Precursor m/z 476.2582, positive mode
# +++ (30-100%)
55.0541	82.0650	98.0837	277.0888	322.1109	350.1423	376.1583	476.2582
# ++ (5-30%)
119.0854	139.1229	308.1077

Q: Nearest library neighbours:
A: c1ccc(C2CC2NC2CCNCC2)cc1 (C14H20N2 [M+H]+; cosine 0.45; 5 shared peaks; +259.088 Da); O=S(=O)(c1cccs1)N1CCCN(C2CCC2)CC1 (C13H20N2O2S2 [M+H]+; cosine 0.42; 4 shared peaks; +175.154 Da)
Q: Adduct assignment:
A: [M+H]+
Q: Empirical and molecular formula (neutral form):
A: C26H30FN7O
Q: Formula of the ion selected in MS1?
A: C26H31FN7O+
Q: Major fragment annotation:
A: 376.1583 C21H19FN5O+; 82.0650 C5H8N+; 55.0541 C4H7+
Q: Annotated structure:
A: COc1cc2c(-c3cnn4cc(N5CCC(N6CCN(C)CC6)CC5)cnc34)ccnc2cc1F
Q: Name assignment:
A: ALK2-IN-4
Q: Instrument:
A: Orbitrap ID-X
Q: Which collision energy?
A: NCE 20/45/60 merged
